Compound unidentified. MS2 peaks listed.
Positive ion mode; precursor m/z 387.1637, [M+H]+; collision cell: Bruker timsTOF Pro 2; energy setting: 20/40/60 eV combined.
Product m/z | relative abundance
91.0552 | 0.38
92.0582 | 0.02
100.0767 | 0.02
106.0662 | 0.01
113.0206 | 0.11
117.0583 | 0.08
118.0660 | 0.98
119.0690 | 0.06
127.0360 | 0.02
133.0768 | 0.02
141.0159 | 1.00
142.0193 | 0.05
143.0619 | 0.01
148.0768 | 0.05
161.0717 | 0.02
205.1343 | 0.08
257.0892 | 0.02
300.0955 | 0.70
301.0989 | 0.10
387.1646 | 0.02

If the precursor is [M+H]+, then M = 387.1637 - 1.0073 = 386.1564 Da.
109 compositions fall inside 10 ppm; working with C20H20F2N4O2 (+2.6 ppm; RDBE 12).
Annotated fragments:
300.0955 C16H12F2N3O+, loss of C4H9NO
113.0206 C6H3F2+, loss of C14H18N4O2
Which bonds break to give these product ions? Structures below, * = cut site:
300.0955 *Cc1ccccc1NCc1noc(-c2ccc(F)cc2F)n1
113.0206 *c1ccc(F)cc1F
Which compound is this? N-{[2-({[5-(2,4-difluorophenyl)-1,2,4-oxadiazol-3-yl]methyl}amino)phenyl]methyl}-N-ethylacetamide, C20H20F2N4O2, SMILES CCN(Cc1ccccc1NCc1noc(-c2ccc(F)cc2F)n1)C(C)=O.
